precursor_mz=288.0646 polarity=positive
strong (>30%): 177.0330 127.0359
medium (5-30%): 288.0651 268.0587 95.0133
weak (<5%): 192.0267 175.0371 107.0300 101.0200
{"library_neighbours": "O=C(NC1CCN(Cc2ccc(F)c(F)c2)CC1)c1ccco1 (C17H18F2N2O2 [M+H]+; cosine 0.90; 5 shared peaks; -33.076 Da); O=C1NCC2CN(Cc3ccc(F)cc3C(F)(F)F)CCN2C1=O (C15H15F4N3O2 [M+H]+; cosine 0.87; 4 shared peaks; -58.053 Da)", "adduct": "[M+H]+", "formula": "C13H9F4NO2", "name": "N-[2,2,2-trifluoro-1-(4-fluorophenyl)ethyl]furan-2-carboxamide", "smiles": "O=C(NC(c1ccc(F)cc1)C(F)(F)F)c1ccco1", "instrument": "Bruker timsTOF Pro 2", "collision_energy": "stepped 20/40/60 eV", "ccs": "155.4"}
